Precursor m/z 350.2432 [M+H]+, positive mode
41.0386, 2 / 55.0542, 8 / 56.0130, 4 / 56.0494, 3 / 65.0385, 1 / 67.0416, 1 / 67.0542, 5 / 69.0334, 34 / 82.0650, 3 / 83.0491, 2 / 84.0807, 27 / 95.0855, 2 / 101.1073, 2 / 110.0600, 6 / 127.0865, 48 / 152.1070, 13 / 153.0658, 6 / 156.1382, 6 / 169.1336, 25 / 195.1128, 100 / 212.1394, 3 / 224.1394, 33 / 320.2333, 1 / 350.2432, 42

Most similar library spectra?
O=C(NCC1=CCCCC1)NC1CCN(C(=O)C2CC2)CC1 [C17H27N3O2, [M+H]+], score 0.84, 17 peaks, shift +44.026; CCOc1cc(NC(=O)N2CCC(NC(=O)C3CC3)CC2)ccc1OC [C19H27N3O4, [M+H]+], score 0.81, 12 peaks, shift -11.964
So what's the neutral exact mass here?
349.2365
Which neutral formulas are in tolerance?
C13H32N7O2P (+1.2 ppm), C19H31N3O3 (-1.8 ppm), C19H34ClF2N (+3.3 ppm), C12H31N9OS (-3.7 ppm); 7 CHNOPSFCl formulas within 5 ppm
What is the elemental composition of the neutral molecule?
C19H31N3O3
Fragmentation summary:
195.1128 C10H15N2O2+; 127.0865 C6H11N2O+; 69.0334 C4H5O+
Structure, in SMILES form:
CC(C)(CNC(=O)NC1CCN(C(=O)C2CC2)CC1)C1=CCOCC1
Instrument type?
Orbitrap ID-X, MSn scans merged into one pseudo-MS2
Energy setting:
merged NCE 15/20/40/60
